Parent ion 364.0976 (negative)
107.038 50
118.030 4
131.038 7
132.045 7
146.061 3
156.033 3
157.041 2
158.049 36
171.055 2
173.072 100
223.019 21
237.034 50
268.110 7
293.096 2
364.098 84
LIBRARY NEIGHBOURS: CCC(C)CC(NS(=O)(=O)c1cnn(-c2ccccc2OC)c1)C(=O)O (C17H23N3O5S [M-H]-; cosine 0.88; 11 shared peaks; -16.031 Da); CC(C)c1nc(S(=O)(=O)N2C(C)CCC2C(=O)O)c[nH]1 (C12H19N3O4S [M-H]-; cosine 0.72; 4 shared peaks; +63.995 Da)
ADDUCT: [M-H]-
NEUTRAL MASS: 365.1045
FORMULA: C16H19N3O5S
RDBE: 9
GROUPS: carboxylic acid; methoxy; sulfonamide; benzene ring; piperidine; pyrazole
SMILES: c1cccc(-n2cc(S(=O)(=O)N3CCCCC3C(=O)O)cn2)c1OC
INSTRUMENT: Bruker timsTOF Pro 2
COLLISION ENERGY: 20/40/60 eV combined
CCS: 181.0
